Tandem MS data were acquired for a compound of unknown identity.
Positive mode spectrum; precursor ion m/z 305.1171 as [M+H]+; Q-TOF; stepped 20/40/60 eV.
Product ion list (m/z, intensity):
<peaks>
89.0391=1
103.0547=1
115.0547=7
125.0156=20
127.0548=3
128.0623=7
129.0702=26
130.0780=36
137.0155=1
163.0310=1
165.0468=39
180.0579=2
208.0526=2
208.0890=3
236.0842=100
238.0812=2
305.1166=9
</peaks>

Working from [M+H]+: M = 305.1171 - 1.0073 = 304.1098 Da.
Mass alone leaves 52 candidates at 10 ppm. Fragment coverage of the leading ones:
C10H14F2N6O3 +0.9 ppm, 98%
C15H17ClN4O +2.4 ppm, 99%
C14H17N4O2P +3.0 ppm, 99%
C13H13FN6O2 +4.7 ppm, 99%
C8H14ClFN10 +7.5 ppm, 99%
NOTE: C15H17ClN4O and C14H17N4O2P tie on coverage -> reporting C15H17ClN4O (+2.4 ppm, RDBE 9)
Interpreting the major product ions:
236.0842 C13H15ClNO+, loss of C2H3N3
165.0468 C10H10Cl+, loss of C5H8N4O
130.0780 C10H10+, loss of C5H8ClN4O
129.0702 C10H9+, loss of C5H9ClN4O
128.0623 C10H8+, loss of C5H10ClN4O
125.0156 C7H6Cl+, loss of C8H12N4O; chlorobenzyl
115.0547 C9H7+, loss of C6H11ClN4O
What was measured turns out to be O=C(CCn1ccnn1)N1CCC(c2cccc(Cl)c2)C1, i.e. C15H17ClN4O.
